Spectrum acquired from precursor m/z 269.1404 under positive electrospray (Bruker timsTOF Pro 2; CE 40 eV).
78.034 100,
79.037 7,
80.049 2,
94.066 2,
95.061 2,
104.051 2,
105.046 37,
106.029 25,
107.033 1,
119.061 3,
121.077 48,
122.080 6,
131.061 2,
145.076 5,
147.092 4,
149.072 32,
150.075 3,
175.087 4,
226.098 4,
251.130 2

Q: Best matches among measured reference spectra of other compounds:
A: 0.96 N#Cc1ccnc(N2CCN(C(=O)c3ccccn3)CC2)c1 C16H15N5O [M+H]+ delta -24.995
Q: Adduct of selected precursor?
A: [M+H]+
Q: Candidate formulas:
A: C12H17FN4O2 (-1.6 ppm), C15H16N4O (+2.7 ppm), C14H21ClN2O (-4.2 ppm), C9H18F2N4O3 (-5.9 ppm), C8H13FN10 (+8.4 ppm); 18 CHNOPSFCl formulas within 10 ppm
Q: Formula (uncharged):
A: C15H16N4O
Q: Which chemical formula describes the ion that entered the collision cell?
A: C15H17N4O+
Q: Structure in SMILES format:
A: n1ccccc1N1CCN(C(=O)c2ccccn2)CC1
